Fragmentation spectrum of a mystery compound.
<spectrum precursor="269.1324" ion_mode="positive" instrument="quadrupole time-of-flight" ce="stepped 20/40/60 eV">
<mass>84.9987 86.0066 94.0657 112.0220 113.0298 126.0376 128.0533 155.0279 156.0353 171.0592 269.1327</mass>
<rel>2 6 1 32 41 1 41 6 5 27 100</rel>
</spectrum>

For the [M+H]+ case the neutral comes to 269.1324 - 1.0073 = 268.1251 Da.
Accurate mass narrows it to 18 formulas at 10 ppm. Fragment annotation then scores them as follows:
C10H21FN2O3S -2.1 ppm, 51%
C13H20N2O2S +2.1 ppm, 93%
C8H21ClN6S +5.3 ppm, 51%
Highest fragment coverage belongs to C13H20N2O2S, which deviates by +2.1 ppm and has RDBE 5.
Subformula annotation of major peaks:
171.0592 C7H11N2OS+, loss of C6H10O
128.0533 C6H10NS+, loss of C7H11NO2
113.0298 C5H7NS+, loss of C8H14NO2
112.0220 C5H6NS+, loss of C8H15NO2
86.0066 C3H4NS+, loss of C10H17NO2
The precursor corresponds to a C13H20N2O2S species with structure CC(C)c1ncc(C(=O)NC2(C)CCCOC2)s1.
Chiral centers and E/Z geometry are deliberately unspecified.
